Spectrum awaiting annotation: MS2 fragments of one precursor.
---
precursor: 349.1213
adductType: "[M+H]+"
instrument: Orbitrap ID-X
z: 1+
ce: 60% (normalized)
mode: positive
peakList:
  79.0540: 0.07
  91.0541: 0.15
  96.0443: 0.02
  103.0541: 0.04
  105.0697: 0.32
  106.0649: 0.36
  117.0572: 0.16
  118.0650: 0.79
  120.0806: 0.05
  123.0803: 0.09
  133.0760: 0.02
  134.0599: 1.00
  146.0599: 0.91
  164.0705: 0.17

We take [M+H]+, so the intact neutral weighs 349.1213 - 1.0073 = 348.1140 Da.
A 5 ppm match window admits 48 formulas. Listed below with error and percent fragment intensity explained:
C17H20N2O4S -1.0 ppm, 100%
C12H21ClN6O2S +1.4 ppm, 100%
C15H14F2N6O2 -1.7 ppm, 100%
C14H18F2N2O6 +2.1 ppm, 100%
C10H20N8O2S2 -3.0 ppm, 100%
Same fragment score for C17H20N2O4S and C15H14F2N6O2; reported formula C17H20N2O4S (error -1.0 ppm, RDBE 9).
Assigned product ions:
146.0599 C9H8NO+, loss of C8H13NO3S
134.0599 C8H8NO+, loss of C9H13NO3S
118.0650 C8H8N+, loss of C9H13NO4S
106.0649 C7H8N+, loss of C10H13NO4S
105.0697 C8H9+, loss of C9H12N2O4S
Fragment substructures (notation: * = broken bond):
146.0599 *CC(Cc1ccccn1)C(*)=O
134.0599 *C(=O)C(*)Cc1ccccn1
118.0650 *CC(*)Cc1ccccn1
106.0649 *C(*)Cc1ccccn1
Formula C17H20N2O4S - structure c1(C)ccc(C)c(S(=O)(=O)NCC(Cc2ccccn2)C(=O)O)c1.
